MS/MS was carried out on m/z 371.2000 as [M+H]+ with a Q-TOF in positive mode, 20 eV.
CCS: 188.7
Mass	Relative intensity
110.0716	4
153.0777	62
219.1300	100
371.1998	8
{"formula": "C19H23FN6O", "smiles": "CCn1ncnc1CNC(=O)N1CCC(c2c[nH]c3ccc(F)cc23)CC1"}
